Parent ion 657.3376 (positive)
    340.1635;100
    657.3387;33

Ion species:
[2M+Na]+
Elemental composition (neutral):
C17H23N3O3
Unsaturation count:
8
Instrument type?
Bruker timsTOF Pro 2
Collision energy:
20 eV
CCS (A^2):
264.6
